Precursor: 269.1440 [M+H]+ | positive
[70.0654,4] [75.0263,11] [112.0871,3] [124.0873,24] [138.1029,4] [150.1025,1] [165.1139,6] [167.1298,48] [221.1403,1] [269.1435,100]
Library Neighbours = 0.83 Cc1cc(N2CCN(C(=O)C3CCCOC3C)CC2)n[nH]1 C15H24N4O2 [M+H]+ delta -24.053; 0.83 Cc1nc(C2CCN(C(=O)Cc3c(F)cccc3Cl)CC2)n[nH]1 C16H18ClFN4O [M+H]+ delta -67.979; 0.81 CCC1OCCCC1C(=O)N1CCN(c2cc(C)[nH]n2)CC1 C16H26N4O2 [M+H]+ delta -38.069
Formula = C12H20N4OS
Groups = amide; thioether
Smiles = CSCCC(=O)N1CCn2c(nnc2C(C)C)C1
Name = 3-(methylsulfanyl)-1-[3-(propan-2-yl)-5H,6H,7H,8H-[1,2,4]triazolo[4,3-a]pyrazin-7-yl]propan-1-one
Instrument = Bruker timsTOF Pro 2
Collision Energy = stepped 20/40/60 eV
Ccs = 157.8
